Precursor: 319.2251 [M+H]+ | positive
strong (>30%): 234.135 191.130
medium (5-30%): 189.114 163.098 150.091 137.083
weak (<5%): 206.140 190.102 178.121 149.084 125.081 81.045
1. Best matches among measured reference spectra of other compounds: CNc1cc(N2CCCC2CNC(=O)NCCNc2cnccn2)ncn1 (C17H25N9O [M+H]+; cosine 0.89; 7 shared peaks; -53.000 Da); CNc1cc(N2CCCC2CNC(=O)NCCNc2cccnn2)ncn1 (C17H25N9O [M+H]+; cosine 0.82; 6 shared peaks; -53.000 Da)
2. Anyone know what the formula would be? C16H26N6O
3. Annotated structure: CNc1cc(N2CCCC2CNC(=O)NCC=C(C)C)ncn1
4. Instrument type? Bruker timsTOF Pro 2
5. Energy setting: 40 eV
6. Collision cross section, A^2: 183.6
